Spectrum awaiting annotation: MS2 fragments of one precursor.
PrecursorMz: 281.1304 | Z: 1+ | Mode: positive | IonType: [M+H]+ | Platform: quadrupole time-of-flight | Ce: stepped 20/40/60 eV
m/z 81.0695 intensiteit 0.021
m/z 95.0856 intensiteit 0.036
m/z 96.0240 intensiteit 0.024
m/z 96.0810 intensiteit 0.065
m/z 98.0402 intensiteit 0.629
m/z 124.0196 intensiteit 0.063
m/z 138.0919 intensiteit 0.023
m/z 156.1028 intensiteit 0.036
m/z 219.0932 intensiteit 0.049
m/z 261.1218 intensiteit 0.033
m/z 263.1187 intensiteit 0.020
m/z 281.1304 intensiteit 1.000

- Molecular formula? C14H17FN2O3
- Translate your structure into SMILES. O=C(O)CC1CCCN(C(=O)c2ccncc2F)CC1
- Proper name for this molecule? 2-[1-(3-fluoropyridine-4-carbonyl)azepan-4-yl]acetic acid
